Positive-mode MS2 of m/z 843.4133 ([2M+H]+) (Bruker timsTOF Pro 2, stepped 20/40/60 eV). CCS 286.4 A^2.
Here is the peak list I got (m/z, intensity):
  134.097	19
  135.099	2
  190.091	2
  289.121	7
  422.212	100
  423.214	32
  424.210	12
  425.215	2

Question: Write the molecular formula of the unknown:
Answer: C21H31N3O4S
Question: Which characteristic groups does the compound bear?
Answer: amide; lactam; sulfonamide; benzene ring; piperidine
Question: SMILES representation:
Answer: c1cccc(CC)c1N1CC(C(=O)NC2CCN(S(=O)(=O)CCC)CC2)CC1=O
